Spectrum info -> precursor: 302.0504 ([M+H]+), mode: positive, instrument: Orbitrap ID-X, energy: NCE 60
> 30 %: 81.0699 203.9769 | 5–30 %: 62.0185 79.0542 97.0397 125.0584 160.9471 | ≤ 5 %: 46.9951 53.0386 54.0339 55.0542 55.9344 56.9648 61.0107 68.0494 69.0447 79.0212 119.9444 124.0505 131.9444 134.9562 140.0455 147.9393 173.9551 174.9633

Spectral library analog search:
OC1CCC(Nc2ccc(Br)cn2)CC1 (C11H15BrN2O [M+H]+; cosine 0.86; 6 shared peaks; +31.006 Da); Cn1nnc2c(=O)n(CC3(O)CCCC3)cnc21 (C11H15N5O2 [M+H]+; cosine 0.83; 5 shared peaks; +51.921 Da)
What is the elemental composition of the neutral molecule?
C11H16BrN3O2
SMILES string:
Cn1ncc(NC2CCC(O)CC2)c(Br)c1=O
